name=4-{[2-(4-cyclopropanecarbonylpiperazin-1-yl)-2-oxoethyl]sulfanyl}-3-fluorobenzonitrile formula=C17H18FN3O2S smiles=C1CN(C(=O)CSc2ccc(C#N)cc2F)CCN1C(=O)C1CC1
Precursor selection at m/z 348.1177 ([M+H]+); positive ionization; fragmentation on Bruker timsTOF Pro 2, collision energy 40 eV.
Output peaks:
**above 30% of base peak** 166.0130 [C8H5FNS+],87.0928 [C4H11N2+]
**5-30%** 280.0923 [C13H15FN3OS+],263.0647,237.0493,112.0769 [C6H10NO+],69.0352 [C4H5O+]
**below 5%** 155.1191 [C8H15N2O+],122.0409 [C7H5FN+],113.0724 [C5H9N2O+],85.0768 [C4H9N2+],85.0536 [C4H7NO+]
Collision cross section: 184.5
